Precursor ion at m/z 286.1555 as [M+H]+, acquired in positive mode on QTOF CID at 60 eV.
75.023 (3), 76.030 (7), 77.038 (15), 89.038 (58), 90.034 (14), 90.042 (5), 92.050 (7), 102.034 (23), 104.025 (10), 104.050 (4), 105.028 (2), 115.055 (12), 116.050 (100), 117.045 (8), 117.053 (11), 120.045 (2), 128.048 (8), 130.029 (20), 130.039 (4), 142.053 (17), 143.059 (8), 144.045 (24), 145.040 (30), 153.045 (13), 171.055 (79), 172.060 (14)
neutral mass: 285.1477
formula: C16H19N3O2
fragments: 171.055 C10H7N2O+, 144.045 C9H6NO+, 142.053 C9H6N2+, 130.029 C8H4NO+, 116.050 C8H6N+, 102.034 C7H4N+, 89.038 C7H5+, 77.038 C6H5+
groups: amide, benzene ring, pyrazole
smiles: O=C(NCCC1CCCO1)c1ccccc1-n1cccn1
